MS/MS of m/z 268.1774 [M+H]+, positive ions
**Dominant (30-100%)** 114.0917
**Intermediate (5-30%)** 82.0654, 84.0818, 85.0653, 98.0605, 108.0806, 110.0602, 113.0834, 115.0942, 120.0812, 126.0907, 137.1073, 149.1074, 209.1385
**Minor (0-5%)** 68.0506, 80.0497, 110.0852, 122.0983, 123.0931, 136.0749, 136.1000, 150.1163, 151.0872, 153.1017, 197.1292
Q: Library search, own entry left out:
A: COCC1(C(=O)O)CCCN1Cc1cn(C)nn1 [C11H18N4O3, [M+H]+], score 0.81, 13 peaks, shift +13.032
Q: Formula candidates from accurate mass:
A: C9H22FN5O3 (-2.0 ppm), C12H21N5O2 (+2.2 ppm), C11H26ClN3O2 (-4.6 ppm); 6 CHNOPSFCl formulas within 10 ppm
Q: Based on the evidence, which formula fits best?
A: C12H21N5O2
Q: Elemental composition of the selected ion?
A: C12H22N5O2+
Q: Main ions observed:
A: 209.1385 C10H17N4O+; 114.0917 C6H12NO+; 113.0834 C4H9N4+; 110.0602 C6H8NO+; 108.0806 C7H10N+; 98.0605 C5H8NO+; 85.0653 C5H9O+; 82.0654 C5H8N+
Q: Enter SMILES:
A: CNC(=O)C1(COC)CCCN1Cc1cn(C)nn1
Q: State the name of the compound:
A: 2-(methoxymethyl)-N-methyl-1-[(1-methyl-1H-1,2,3-triazol-4-yl)methyl]pyrrolidine-2-carboxamide
Q: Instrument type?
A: Bruker timsTOF Pro 2
Q: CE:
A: 40 eV
Q: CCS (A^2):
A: 160.3
